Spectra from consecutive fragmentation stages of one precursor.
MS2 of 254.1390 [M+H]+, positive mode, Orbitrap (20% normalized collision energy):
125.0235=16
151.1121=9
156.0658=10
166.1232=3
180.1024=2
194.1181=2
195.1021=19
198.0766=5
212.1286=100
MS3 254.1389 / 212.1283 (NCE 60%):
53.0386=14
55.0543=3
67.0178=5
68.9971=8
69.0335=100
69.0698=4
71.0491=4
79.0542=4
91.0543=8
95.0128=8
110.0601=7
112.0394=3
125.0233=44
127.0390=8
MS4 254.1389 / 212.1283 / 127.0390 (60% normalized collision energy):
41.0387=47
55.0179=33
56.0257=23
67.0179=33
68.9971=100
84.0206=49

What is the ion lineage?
C13H20NO4+, minus C2H2O gives C11H18NO3+, minus C5H11N gives C6H7O3+
formula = C13H19NO4
class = Organoheterocyclic compounds > Pyrans > Pyranones and derivatives
name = Campyrone A
smiles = CCC(C)C(NC(C)=O)c1cc(OC)cc(=O)o1
reported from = Aspergillus niger
